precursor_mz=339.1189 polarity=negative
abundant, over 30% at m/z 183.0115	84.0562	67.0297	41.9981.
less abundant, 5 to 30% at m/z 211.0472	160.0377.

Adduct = [M-H]-
Formula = C14H15F3N6O
Precursor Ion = C14H14F3N6O-
Fragments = 160.0377 C7H5F3N-, 41.9981 CNO-
Name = Syk Inhibitor II
Smiles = NCCNc1ncc(C(N)=O)c(Nc2cccc(C(F)(F)F)c2)n1
Instrument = Orbitrap ID-X
Collision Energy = NCE 60%
